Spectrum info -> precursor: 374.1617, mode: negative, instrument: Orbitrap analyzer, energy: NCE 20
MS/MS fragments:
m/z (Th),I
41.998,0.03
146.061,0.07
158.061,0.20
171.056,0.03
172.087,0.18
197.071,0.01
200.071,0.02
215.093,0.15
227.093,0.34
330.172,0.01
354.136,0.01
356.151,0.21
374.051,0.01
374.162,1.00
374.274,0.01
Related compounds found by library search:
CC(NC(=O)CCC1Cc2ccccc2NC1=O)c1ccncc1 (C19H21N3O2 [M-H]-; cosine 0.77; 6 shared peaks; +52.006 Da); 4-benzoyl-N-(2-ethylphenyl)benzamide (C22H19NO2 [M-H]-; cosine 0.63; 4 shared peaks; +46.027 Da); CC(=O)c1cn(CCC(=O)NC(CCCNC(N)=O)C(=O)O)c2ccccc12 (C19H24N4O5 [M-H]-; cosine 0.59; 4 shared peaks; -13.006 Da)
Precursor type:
[M-H]-
Write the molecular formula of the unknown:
C21H21N5O2
Losses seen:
H2O (water) to 356.151
What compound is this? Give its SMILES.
C1(=O)Nc2ccccc2CC1CCC(=O)NCc1ccc(-n2ccnc2)nc1
